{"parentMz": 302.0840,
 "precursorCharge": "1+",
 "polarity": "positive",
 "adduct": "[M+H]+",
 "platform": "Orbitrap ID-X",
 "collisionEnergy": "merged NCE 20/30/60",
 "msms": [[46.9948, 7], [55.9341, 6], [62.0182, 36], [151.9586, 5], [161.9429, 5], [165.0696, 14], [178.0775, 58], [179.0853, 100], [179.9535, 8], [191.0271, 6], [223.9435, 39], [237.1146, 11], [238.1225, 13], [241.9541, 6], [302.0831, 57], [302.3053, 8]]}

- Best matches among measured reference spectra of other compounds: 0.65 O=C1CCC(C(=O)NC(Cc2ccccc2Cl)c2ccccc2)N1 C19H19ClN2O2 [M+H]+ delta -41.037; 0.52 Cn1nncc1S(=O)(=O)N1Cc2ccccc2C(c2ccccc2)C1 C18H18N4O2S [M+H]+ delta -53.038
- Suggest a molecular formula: C16H15NO3S
- Exercise: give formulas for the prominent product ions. 238.1225 C16H16NO+; 237.1146 C16H15NO+; 179.0853 C14H11+; 178.0775 C14H10+; 165.0696 C13H9+
- Molecular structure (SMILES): O=C(NC)C1c2ccccc2-c2ccccc2CS1(=O)=O
